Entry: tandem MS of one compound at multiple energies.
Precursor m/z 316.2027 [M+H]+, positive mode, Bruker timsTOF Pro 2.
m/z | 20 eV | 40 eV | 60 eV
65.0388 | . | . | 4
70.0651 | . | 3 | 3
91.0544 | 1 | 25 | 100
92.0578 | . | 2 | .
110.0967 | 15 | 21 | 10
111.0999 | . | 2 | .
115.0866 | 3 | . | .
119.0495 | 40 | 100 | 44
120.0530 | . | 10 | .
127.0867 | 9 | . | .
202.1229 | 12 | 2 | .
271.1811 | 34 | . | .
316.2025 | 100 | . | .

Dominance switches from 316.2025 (C18H26N3O2+) to 91.0544 (C7H7+) across the collision energy range.
FRAGMENTS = 271.1811 C17H23N2O+; 202.1229 C13H16NO+; 119.0495 C8H7O+; 110.0967 C7H12N+; 91.0544 C7H7+
FORMULA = C18H25N3O2
SMILES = Cc1ccccc1C(=O)N1CCC(N2CCCC2C(N)=O)CC1
